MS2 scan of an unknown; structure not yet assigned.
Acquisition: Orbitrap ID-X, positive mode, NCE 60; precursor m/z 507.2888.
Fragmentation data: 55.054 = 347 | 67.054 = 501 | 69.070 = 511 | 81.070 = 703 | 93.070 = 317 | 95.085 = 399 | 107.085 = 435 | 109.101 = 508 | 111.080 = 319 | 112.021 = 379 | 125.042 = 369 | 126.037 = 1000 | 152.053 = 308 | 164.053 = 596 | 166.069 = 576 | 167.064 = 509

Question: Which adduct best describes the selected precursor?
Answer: [M+H]+
Question: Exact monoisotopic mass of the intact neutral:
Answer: 506.2814
Question: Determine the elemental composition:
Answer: C27H42N2O5S
Question: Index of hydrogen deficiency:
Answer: 8
Question: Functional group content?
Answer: lactam; ketone; alcohol; thiazole; epoxide
Question: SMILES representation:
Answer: CC(=Cc1csc(C)n1)C1CC2OC2(C)CCCC(C)C(O)C(C)C(=O)C(C)(C)C(O)CC(=O)N1
Question: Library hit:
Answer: Ixabepilone
